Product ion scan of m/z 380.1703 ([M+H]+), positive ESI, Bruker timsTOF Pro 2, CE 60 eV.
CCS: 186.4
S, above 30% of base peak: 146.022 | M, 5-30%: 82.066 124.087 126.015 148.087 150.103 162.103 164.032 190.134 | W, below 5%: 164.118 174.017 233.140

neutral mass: 379.1620
precursor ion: C18H21F3N5O+
fragments: 190.134 C11H16N3+; 148.087 C8H10N3+; 146.022 C6H3F3N+; 126.015 C6H2F2N+; 124.087 C6H10N3+
formula: C18H20F3N5O
rdbe: 10
groups: amide, pyridine, piperidine, trifluoromethyl
smiles: C1CC(c2nnc3n2CCCC3)CCN1C(=O)c1ccc(C(F)(F)F)cn1
name: 2-(4-{5H,6H,7H,8H-[1,2,4]triazolo[4,3-a]pyridin-3-yl}piperidine-1-carbonyl)-5-(trifluoromethyl)pyridine
